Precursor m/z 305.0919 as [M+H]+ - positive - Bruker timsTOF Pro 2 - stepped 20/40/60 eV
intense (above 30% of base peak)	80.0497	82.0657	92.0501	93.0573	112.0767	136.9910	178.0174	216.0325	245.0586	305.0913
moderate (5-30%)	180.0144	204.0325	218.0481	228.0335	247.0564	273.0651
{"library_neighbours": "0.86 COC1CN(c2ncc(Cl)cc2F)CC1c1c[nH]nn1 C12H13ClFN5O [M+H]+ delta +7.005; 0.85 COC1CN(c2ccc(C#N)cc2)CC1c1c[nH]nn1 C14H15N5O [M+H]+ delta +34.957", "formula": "C13H13ClN6O", "fragments": "216.0325 C11H7ClN3+; 178.0174 C8H5ClN3+; 136.9910 C6H2ClN2+; 82.0657 C5H8N+; 80.0497 C5H6N+", "smiles": "COC1CN(c2ncc(C#N)cc2Cl)CC1c1c[nH]nn1"}
